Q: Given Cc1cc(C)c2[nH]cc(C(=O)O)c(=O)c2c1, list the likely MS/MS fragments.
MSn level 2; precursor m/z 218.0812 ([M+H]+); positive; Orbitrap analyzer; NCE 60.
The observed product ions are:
{[91.0543, 12] / [115.0543, 28] / [117.0700, 18] / [143.0731, 37] = C10H9N+ / [144.0809, 100] = C10H10N+ / [156.0809, 19] = C11H10N+ / [172.0759, 29] = C11H10NO+ / [218.0815, 19] = C12H12NO3+}
